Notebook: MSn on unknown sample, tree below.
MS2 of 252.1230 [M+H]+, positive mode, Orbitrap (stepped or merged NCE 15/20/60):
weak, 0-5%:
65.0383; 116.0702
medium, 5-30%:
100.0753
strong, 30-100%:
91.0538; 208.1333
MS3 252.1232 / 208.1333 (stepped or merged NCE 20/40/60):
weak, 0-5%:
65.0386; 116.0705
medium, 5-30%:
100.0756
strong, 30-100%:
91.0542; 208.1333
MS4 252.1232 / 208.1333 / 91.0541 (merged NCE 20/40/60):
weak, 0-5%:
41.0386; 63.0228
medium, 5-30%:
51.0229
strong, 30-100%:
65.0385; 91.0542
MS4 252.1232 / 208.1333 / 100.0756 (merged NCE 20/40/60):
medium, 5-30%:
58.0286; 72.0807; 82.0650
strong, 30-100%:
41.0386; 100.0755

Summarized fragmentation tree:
C13H18NO4+, minus CO2 gives C12H18NO2+, minus C5H11NO2 gives C7H7+
C13H18NO4+, minus CO2 gives C12H18NO2+, minus C7H8O gives C5H10NO+
Provide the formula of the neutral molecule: C13H17NO4. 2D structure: O=C(OCc1ccccc1)N1CC(O)CC1CO.
